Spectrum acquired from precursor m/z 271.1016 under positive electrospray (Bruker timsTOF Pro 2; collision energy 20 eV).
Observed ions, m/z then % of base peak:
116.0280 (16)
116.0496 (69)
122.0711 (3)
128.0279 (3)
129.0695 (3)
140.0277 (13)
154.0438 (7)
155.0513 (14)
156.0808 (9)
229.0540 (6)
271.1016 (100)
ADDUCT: [M+H]+
FORMULA: C14H14N4S
SMILES: C=CCn1c(C)nnc1SCc1cccc(C#N)c1
